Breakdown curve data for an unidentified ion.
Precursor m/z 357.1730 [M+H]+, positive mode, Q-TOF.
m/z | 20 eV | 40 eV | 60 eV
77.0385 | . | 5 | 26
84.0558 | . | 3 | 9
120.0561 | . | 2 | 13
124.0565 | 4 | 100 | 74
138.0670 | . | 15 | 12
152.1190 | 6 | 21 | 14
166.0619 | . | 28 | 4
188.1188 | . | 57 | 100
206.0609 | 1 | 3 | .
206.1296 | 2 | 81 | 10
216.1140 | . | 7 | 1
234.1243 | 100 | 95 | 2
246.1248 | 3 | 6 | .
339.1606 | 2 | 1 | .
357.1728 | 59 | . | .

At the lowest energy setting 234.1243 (C12H16N3O2+) is the base peak; at the highest, 188.1188 (C11H14N3+) is.
What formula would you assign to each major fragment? 234.1243 C12H16N3O2+, 188.1188 C11H14N3+, 166.0619 C7H8N3O2+, 124.0565 C7H7FN+, 120.0561 C6H6N3+, 77.0385 C6H5+
Deduce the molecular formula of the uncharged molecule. C19H21FN4O2
Compound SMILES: O=C(Nc1cc(C2CCCC2)[nH]n1)C1CC(=O)N(c2ccccc2F)C1
